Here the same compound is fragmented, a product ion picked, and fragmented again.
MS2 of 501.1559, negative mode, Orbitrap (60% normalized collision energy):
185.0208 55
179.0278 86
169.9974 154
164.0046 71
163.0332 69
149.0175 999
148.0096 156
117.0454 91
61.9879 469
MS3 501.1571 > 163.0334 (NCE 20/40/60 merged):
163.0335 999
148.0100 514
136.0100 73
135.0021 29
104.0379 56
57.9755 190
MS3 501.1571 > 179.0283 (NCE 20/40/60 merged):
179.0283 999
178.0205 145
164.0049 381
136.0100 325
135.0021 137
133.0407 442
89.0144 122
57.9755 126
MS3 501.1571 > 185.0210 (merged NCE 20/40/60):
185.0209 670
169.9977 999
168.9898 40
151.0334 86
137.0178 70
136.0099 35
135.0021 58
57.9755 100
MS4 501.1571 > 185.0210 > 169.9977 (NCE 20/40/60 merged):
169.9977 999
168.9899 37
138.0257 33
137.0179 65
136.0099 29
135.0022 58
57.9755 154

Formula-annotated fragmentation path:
C23H29N6OS3- -(C15H22N4OS2)-> C8H7N2S-
C23H29N6OS3- -(C15H22N4S2)-> C8H7N2OS-
C23H29N6OS3- -(C16H20N4OS)-> C7H9N2S2- -(CH3)-> C6H6N2S2-
What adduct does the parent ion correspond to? [M-H]-. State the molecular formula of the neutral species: C23H30N6OS3. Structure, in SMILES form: CSc1cc(C)nc(SC)c1NC(=O)CN1CCN(CCSc2nc3ccccc3[nH]2)CC1.
